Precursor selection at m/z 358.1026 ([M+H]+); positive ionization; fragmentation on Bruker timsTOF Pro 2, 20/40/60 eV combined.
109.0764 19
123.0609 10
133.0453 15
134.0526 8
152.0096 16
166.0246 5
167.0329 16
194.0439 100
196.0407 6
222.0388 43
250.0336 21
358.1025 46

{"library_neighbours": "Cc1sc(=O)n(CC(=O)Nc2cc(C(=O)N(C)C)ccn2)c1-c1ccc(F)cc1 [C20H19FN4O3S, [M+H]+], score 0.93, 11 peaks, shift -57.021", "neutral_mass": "357.0947", "candidate_formulas": "C18H13F6N (+0.3 ppm), C13H19F4N3S2 (-0.9 ppm), C18H16FN3O2S (+1.7 ppm), C10H17F6N3O2S (+2.1 ppm), C10H12F5N7O2 (-5.4 ppm); 102 CHNOPSFCl formulas within 10 ppm", "formula": "C18H16FN3O2S", "fragments": "250.0336 C12H9FNO2S+, 222.0388 C11H9FNOS+, 194.0439 C10H9FNS+, 109.0764 C6H9N2+", "smiles": "Cc1cccnc1NC(=O)Cn1c(-c2ccc(F)cc2)c(C)sc1=O"}
